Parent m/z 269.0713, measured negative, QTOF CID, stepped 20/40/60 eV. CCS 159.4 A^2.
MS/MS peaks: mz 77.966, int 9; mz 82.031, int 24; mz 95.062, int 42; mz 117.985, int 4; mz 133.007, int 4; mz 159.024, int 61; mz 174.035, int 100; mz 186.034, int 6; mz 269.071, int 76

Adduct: [M-H]-. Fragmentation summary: 186.034 C6H8N3O2S-; 174.035 C5H8N3O2S-; 159.024 C5H7N2O2S-; 133.007 C3H5N2O2S-; 95.062 C5H7N2-; 82.031 C4H4NO-; 77.966 NO2S-. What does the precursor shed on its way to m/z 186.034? C4H5NO. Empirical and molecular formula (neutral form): C10H14N4O3S. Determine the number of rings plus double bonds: 6. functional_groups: sulfonamide; pyrazole. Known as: 1,3-dimethyl-N-[(4-methyl-1,3-oxazol-5-yl)methyl]-1H-pyrazole-4-sulfonamide. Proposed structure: Cc1nn(C)cc1S(=O)(=O)NCc1ocnc1C.
